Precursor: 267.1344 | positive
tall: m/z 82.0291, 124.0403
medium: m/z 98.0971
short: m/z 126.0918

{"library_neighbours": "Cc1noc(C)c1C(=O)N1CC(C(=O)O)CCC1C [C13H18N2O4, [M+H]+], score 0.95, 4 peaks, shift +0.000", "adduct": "[M+H]+", "neutral_mass": "266.1267", "candidate_formulas": "C13H18N2O4 (+1.8 ppm), C11H20F2N2OS (+2.6 ppm), C14H19FN2S (+6.9 ppm), C13H21ClF2O (+8.4 ppm); 16 CHNOPSFCl formulas within 10 ppm", "formula": "C13H18N2O4", "precursor_ion": "C13H19N2O4+", "fragments": "124.0403 C6H6NO2+; 98.0971 C6H12N+; 82.0291 C4H4NO+", "smiles": "Cc1noc(C)c1C(=O)N1CC(C)C(C)(C(=O)O)C1", "instrument": "Bruker timsTOF Pro 2", "collision_energy": "40 eV", "ccs": "158.3"}
